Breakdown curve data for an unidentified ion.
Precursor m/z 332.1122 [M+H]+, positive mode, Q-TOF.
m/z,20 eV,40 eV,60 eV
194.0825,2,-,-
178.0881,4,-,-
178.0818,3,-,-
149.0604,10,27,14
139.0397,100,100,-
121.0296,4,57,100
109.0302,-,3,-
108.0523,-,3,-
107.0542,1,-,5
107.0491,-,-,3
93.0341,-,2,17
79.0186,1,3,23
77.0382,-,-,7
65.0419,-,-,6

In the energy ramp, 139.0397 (C7H7O3+) starts as the base peak and 121.0296 (C7H5O2+) ends as it.
fragments	149.0604 C9H9O2+; 139.0397 C7H7O3+; 121.0296 C7H5O2+; 93.0341 C6H5O+; 79.0186 C5H3O+
formula	C17H17NO6
smiles	C(=O)(O)c1cc(CNC(=O)C2Oc3ccccc3OC2C)oc1C
